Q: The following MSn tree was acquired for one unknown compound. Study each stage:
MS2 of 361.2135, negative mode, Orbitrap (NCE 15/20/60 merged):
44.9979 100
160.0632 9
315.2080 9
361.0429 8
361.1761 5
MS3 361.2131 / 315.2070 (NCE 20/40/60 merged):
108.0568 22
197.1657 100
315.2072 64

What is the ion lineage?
C20H29N2O4-, minus CH2O2 gives C19H27N2O2-
{"adduct": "[M+HCOO]-", "formula": "C19H28N2O2", "smiles": "CC(C)CC(C)C(=O)NC1CCN(C(=O)C2C=CC=CC=C2)C1"}
